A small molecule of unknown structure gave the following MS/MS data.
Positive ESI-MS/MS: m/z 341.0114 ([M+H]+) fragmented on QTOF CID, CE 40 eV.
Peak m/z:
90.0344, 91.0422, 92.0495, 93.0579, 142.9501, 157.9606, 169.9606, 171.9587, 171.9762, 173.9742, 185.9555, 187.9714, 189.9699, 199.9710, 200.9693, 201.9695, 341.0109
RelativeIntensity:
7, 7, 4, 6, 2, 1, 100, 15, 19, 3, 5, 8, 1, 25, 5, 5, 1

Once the [M+H]+ adduct is accounted for, M = 341.0114 - 1.0073 = 340.0041 Da.
The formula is C11H12BrF3N2O2 (+2.1 ppm, RDBE 5).
Subformula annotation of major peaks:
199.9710 C7H7BrNO+, loss of C4H6F3NO
171.9762 C6H7BrN+, loss of C5H6F3NO2
93.0579 C6H7N+, loss of C5H6BrF3NO2
92.0495 C6H6N+, loss of C5H7BrF3NO2
90.0344 C6H4N+, loss of C5H9BrF3NO2
So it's COc1ncc(Br)cc1CNC(=O)C(C)C(F)(F)F, which fits C11H12BrF3N2O2.
